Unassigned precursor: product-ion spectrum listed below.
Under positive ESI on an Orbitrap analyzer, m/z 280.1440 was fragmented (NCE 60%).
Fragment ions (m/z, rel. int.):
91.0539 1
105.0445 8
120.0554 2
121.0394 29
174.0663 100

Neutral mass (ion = [M+H]+): 280.1440 - 1.0073 = 279.1367 Da.
Even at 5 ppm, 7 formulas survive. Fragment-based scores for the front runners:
C7H15F2N9O -0.1 ppm, 72%
C17H17N3O -1.6 ppm, 100%
C9H19ClFN7 -2.6 ppm, 92%
C12H17F4N3 +3.1 ppm, 1%
C10H14FN9 +4.0 ppm, 8%
Formula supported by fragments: C17H17N3O, -1.6 ppm, RDBE 11.
Consistent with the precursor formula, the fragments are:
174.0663 C9H8N3O+, loss of C8H10
121.0394 C6H5N2O+, loss of C11H13N
105.0445 C6H5N2+, loss of C11H13NO
Formula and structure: C17H17N3O; CCC(Cc1ccccc1)c1nc(-c2cccnc2)no1
